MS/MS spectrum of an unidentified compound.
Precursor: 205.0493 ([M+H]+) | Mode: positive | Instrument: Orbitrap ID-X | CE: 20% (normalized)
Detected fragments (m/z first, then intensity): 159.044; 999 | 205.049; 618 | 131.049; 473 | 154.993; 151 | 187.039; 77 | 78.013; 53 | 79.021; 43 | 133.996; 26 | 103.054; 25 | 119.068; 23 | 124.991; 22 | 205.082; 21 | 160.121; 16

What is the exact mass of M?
204.0423
Parent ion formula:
C11H9O4+
Label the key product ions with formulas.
187.039 C11H7O3+, 159.044 C10H7O2+, 131.049 C9H7O+
Q: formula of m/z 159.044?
C10H7O2+
NEUTRAL_LOSSES:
H2O (water) to 187.039, CH2O2 (formic acid (or H2O + CO)) to 159.044
Provide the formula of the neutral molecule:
C11H8O4
Double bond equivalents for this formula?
8
Groups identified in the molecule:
carboxylic acid, benzene ring
Which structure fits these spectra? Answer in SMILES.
Cc1c(C(=O)O)oc(=O)c2ccccc12
